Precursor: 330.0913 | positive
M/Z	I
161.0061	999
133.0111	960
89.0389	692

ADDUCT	[M+H]+
NEUTRAL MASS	329.0834
FORMULA	C16H15N3O3S
SMILES	Cc1nnc(C2COCCN2C(=O)c2csc3ccccc23)o1
INSTRUMENT	Bruker timsTOF Pro 2
COLLISION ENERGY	60 eV
CCS	174.0
